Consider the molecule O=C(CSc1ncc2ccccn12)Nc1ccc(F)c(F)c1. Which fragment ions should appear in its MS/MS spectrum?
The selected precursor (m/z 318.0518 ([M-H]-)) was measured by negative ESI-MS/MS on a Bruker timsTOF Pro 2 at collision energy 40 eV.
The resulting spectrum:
| m/z (Th) | RelativeIntensity | ion |
| ----- | ----- | ----- |
| 103.030 | 5 |  |
| 117.045 | 20 | C7H5N2- |
| 128.031 | 8 | C6H4F2N- |
| 148.010 | 4 | C7H4N2S- |
| 149.017 | 100 | C7H5N2S- |
| 153.026 | 3 |  |
| 168.026 | 4 | C8H4F2NO- |
| 244.069 | 5 |  |
Ion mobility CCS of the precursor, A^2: 176.4
